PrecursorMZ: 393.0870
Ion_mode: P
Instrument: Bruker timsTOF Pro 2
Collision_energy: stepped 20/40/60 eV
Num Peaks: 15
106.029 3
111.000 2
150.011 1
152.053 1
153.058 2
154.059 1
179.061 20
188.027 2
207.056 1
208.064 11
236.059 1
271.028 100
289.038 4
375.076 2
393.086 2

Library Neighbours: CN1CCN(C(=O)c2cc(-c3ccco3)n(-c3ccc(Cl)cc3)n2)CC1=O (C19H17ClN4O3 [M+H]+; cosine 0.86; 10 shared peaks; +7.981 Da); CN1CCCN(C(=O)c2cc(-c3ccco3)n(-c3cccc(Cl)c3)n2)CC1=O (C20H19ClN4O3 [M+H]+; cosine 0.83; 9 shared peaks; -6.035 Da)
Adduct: [M+H]+
Candidate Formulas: C15H22FN2O3PS2 (+1.0 ppm), C17H18ClN4O3P (-2.0 ppm), C19H13ClN6O2 (+2.2 ppm), C13H17F5N2O4S (-8.2 ppm), C11H20Cl2F2N6OS (+8.4 ppm); 201 CHNOPSFCl formulas within 10 ppm
Formula: C19H13ClN6O2
Rdbe: 16
Smiles: n1(-c2cccc(Cl)c2)nc(C(=O)Nc2[nH]nc(C)c2C#N)cc1-c1ccco1
